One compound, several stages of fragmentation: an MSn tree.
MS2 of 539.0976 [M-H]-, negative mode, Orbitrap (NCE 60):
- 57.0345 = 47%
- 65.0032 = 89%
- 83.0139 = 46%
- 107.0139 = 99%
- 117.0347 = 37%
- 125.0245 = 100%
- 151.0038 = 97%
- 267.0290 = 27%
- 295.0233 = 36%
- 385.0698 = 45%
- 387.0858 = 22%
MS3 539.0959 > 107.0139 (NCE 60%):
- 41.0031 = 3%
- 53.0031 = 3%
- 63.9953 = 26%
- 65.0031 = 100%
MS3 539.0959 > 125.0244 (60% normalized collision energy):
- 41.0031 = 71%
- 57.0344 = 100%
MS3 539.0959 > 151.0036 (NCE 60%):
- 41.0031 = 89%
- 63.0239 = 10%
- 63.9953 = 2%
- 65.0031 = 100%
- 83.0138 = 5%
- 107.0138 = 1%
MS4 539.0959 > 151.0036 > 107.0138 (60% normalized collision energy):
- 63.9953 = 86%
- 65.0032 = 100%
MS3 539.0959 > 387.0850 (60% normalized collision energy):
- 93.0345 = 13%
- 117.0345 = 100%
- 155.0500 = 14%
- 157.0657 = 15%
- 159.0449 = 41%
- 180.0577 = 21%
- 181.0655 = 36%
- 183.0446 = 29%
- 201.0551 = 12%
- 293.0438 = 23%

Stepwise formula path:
C30H19O10- -(C24H16O8)-> C6H3O2-
C30H19O10- -(C24H14O7)-> C6H5O3-
C30H19O10- -(C23H16O6)-> C7H3O4- -(CO2)-> C6H3O2-
C30H19O10- -(C7H4O4)-> C23H15O6-
What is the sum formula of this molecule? C30H20O10
Chemotaxonomic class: Phenylpropanoids and polyketides > Flavonoids > Biflavonoids and polyflavonoids
Putative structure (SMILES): c1(-c2ccc(O)cc2)cc(=O)c2c(O)cc(O)c(C3C(=O)c4c(O)cc(O)cc4OC3c3ccc(O)cc3)c2o1
Annotated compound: Volkensiflavone
